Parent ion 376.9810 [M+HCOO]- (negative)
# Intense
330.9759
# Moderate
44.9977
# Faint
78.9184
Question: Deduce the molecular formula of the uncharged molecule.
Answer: C11H13BrN2O3S
Question: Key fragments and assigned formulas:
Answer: 330.9759 C11H12BrN2O3S-, 78.9184 Br-
Question: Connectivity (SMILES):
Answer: O=C(NCC(=O)N1CCOCC1)c1csc(Br)c1
Question: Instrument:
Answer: Orbitrap ID-X
Question: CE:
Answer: NCE 15%
